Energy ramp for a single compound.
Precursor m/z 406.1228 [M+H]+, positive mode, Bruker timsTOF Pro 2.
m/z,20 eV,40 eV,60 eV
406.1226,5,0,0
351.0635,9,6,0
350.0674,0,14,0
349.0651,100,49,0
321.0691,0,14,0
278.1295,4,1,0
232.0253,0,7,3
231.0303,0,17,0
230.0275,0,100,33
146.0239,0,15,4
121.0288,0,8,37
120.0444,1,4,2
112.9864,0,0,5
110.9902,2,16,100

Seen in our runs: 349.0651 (C19H13N2O3S+) tops the low-energy scan, 110.9902 (C5H3OS+) tops the high-energy scan.
Q: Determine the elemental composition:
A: C22H19N3O3S
Q: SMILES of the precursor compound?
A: O=C(Nc1cccc(C(=O)NC2CC2)c1)c1ccc(NC(=O)c2cccs2)cc1
